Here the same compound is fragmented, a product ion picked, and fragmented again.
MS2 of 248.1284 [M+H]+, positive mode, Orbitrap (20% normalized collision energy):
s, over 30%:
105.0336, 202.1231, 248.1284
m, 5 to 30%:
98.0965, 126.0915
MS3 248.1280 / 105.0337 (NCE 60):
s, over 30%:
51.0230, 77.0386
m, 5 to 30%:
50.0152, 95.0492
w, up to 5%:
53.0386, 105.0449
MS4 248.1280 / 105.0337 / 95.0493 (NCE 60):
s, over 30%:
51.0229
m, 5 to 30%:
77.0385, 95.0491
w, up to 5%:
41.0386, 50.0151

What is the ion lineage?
C14H18NO3+, minus C7H13NO2 gives C7H5O+
Composition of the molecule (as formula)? C14H17NO3. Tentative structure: CC1(C(=O)O)CCN(C(=O)c2ccccc2)CC1.
